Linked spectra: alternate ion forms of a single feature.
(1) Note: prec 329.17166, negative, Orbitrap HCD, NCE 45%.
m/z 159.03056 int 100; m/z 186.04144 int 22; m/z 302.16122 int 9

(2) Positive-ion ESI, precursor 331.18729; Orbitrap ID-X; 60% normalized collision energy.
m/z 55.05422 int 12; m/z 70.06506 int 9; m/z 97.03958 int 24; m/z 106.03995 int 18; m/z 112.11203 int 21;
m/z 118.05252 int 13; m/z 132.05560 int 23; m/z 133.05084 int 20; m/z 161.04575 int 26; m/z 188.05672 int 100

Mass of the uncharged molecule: 330.1789 from 329.17166 as [M-H]-, 330.1800 from 331.18729 as [M+H]+.
Give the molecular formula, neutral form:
C16H22N6O2
Major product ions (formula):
from the [M-H]- precursor, 302.16122 C15H20N5O2-, 186.04144 C8H4N5O-
Connectivity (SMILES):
COCC1(C)CCN(C(=O)Nc2cnn(-c3ncccn3)c2)CC1
